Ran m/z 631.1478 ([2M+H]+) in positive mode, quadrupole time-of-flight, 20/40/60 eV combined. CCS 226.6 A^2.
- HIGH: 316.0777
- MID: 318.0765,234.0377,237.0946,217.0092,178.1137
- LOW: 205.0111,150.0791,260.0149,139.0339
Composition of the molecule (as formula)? C12H17N3O3S2. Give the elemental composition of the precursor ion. C24H35N6O6S4+. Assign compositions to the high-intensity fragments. 316.0777 C12H18N3O3S2+; 260.0149 C8H10N3O3S2+; 217.0092 C7H9N2O2S2+. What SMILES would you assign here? CS(=O)(=O)Nc1nc2c(s1)CN(C(=O)CC1CC1)CC2.
